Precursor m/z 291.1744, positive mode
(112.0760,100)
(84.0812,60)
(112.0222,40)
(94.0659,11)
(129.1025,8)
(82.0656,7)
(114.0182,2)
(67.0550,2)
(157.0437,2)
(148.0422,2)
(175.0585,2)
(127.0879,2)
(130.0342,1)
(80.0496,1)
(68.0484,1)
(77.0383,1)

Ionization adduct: [M+H]+
So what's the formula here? C13H26N2O3S
Main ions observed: 112.0760 C6H10NO+; 112.0222 C5H6NS+; 84.0812 C5H10N+
Which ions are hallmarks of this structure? 84.0812 = tetrahydropyridinium (piperidine type)
Which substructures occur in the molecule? amide; sulfonamide; piperidine
Can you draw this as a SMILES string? CC(C)C(C)(C)CS(=O)(=O)N1CCC(C(N)=O)CC1
MS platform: Bruker timsTOF Pro 2
CE: 40 eV
Collision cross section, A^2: 167.5
